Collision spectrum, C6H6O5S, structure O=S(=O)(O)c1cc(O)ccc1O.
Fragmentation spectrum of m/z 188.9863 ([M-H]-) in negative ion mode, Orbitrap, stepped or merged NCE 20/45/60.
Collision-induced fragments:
over 30%: 79.9567 [O3S-] 188.9856 [C6H5O5S-]
5 to 30%: 80.9646 [HO3S-] 108.0211 [C6H4O2-] 109.0290 [C6H5O2-]
